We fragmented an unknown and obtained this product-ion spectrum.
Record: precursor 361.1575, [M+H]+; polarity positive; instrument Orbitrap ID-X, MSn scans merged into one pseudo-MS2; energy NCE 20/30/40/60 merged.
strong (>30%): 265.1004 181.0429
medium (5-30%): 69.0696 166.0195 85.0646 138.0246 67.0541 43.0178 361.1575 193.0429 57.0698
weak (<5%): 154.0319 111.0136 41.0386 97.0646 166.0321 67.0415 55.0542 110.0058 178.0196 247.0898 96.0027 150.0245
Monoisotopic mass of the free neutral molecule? 360.1508. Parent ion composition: C19H25N2O3S+. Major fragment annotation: 265.1004 C13H17N2O2S+, 181.0429 C8H9N2OS+, 69.0696 C5H9+. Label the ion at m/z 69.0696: C5H9+. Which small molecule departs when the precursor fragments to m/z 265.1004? C6H8O. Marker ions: 57.0698 = butyl cation. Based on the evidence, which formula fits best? C19H24N2O3S. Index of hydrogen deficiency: 9. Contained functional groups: amide; methoxy; benzene ring; thiazole. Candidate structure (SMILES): COc1ccc2sc(N(CC3CCCO3)C(=O)C3CCCC3)nc2c1.
